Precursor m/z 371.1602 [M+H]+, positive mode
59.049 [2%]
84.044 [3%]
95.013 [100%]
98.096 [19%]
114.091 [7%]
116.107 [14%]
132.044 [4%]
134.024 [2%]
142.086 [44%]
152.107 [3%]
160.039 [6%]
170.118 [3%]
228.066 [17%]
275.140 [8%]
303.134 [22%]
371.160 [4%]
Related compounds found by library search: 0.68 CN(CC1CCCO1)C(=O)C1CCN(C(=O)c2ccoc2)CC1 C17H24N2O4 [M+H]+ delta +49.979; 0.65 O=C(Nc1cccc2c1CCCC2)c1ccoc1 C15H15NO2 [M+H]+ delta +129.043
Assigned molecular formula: C20H22N2O5
Fragment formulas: 303.134 C16H19N2O4+, 228.066 C13H10NO3+, 142.086 C7H12NO2+, 98.096 C6H12N+, 95.013 C5H3O2+
Rings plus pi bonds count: 11
Annotated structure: O1c2ccccc2N(C(=O)c2ccco2)CC1C(=O)N1CC(C)OC(C)C1
MS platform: Orbitrap ID-X
Energy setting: NCE 30%
